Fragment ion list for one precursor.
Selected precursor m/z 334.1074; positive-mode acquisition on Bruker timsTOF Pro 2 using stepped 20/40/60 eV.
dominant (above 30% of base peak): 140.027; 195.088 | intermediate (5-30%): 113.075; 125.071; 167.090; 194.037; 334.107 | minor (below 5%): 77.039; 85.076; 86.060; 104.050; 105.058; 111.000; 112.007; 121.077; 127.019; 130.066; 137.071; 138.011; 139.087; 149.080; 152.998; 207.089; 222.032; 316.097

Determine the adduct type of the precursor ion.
[M+H]+
Proposed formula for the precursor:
C15H17ClN5O2+
Annotated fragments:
195.088 C8H11N4O2+, 194.037 C10H9ClNO+, 140.027 C7H7ClN+, 111.000 C6H4Cl+, 105.058 C7H7N+, 85.076 C4H9N2+
Determine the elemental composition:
C15H16ClN5O2
Total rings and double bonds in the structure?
10
Which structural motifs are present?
amide; lactam; benzene ring; aryl chloride
Deduced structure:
Cc1c(NC(=O)C2CC(=O)N(c3ccc(Cl)cc3)C2)nnn1C
